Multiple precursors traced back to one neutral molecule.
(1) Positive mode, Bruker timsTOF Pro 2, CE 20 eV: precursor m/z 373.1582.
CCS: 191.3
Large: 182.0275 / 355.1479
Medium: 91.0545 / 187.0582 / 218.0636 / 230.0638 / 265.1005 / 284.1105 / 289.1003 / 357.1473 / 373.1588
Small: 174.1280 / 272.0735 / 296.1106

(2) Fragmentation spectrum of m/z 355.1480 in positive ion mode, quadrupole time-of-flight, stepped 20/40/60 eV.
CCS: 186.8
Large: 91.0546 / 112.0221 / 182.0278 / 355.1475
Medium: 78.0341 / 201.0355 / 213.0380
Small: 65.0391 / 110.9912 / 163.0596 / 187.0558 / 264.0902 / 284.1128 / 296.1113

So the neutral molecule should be 372.1509 from 373.1582 as [M+H]+; 372.1513 from 355.1480 as [M+H-H2O]+.
Composition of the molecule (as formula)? C20H24N2O3S. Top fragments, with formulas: from the [M+H-H2O]+ precursor, 213.0380 C13H9OS+, 182.0278 C8H8NO2S+, 112.0221 C5H6NS+, 91.0546 C7H7+, 78.0341 C5H4N+. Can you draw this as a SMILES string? CC(=O)NCc1ccc(C(=O)N(Cc2ccccc2)CC2(CO)CC2)s1. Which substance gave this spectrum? N-benzyl-5-(acetamidomethyl)-N-{[1-(hydroxymethyl)cyclopropyl]methyl}thiophene-2-carboxamide.
